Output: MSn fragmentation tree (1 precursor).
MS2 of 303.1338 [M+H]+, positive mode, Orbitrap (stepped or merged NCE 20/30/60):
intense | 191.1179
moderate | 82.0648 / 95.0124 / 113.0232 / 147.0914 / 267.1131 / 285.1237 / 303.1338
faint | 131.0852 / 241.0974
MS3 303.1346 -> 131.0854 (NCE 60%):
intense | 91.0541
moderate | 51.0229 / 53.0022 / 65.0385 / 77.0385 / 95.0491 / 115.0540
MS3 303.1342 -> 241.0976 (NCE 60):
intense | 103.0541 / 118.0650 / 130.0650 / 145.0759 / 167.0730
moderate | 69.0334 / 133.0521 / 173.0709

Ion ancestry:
C16H19N2O4+ -(C6H8N2O4)-> C10H11+
C16H19N2O4+ -(C2H6O2)-> C14H13N2O2+
Provide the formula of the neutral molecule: C16H18N2O4
Structure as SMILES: O=C1CCCCN1c1cccc(NC(=O)C2(C(=O)O)CC2)c1
